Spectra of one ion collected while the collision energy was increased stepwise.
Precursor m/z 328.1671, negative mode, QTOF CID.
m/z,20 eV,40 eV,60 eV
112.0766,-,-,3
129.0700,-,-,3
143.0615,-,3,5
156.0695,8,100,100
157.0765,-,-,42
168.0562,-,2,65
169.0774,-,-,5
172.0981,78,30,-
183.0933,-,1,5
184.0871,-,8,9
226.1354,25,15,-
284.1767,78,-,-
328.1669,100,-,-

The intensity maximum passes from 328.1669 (C18H22N3O3-) at low energy to 156.0695 (C10H8N2-) at high energy.
ADDUCT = [M-H]-
FRAGMENTS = 284.1767 C17H22N3O-; 226.1354 C14H16N3-; 172.0981 C8H14NO3-; 168.0562 C10H6N3-; 156.0695 C10H8N2-
FORMULA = C18H23N3O3
SMILES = CC1(C)CN(Cc2cc(-c3ccccc3)n[nH]2)CC(CC(=O)O)O1
NAME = 2-{6,6-dimethyl-4-[(3-phenyl-1H-pyrazol-5-yl)methyl]morpholin-2-yl}acetic acid
